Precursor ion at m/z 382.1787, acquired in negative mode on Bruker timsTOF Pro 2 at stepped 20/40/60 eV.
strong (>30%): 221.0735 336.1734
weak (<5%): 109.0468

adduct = [M+HCOO]-
neutral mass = 337.1802
candidate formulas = C17H24FN3O3 (+1.0 ppm), C16H29ClFNO3 (-4.5 ppm), C17H24F5N (-7.1 ppm), C15H23F4N3O (+8.2 ppm); 28 CHNOPSFCl formulas within 10 ppm
formula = C17H24FN3O3
precursor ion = C18H25FN3O5-
fragments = 336.1734 C17H23FN3O3-; 221.0735 C11H10FN2O2-; 109.0468 C7H6F-
smiles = COC1CCCN(C(=O)NCCNC(=O)Cc2ccc(F)cc2)C1
name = 2-(4-fluorophenyl)-N-{2-[(3-methoxypiperidine-1-carbonyl)amino]ethyl}acetamide
